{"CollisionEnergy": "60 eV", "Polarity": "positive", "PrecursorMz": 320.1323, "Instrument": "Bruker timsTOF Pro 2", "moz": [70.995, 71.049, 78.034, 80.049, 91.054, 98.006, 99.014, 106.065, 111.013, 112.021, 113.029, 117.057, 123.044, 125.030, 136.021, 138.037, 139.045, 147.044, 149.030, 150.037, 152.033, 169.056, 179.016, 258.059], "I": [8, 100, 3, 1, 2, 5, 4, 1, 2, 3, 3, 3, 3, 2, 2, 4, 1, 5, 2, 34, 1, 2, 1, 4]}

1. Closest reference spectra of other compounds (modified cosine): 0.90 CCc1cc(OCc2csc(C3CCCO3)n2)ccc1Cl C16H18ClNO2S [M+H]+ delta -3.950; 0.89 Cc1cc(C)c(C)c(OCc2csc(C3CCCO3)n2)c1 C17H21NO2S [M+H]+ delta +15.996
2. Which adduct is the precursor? [M+H]+
3. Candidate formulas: C12H16F3N5O2 (-1.8 ppm), C8H23FN5O3PS (+2.2 ppm), C17H21NO3S (+2.5 ppm), C14H20ClF2N3O (-4.0 ppm), C12H25ClF2NO2P (-9.2 ppm); 41 CHNOPSFCl formulas within 10 ppm
4. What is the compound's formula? C17H21NO3S
5. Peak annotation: 258.059 C14H12NO2S+, 150.037 C8H8NS+, 147.044 C9H7O2+, 138.037 C7H8NS+, 99.014 C4H5NS+, 98.006 C4H4NS+, 71.049 C4H7O+
6. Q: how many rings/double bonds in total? 8
7. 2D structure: c1cc(OCCC)ccc1OCc1csc(C2CCCO2)n1
